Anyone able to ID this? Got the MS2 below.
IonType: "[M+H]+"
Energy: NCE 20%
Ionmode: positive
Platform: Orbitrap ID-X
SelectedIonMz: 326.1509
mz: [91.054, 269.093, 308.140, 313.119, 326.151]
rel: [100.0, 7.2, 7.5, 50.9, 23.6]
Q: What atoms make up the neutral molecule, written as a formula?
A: C18H19N3O3
Q: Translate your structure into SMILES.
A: CNC(=O)c1cc(C(=O)NC2CC2)cn(Cc2ccccc2)c1=O
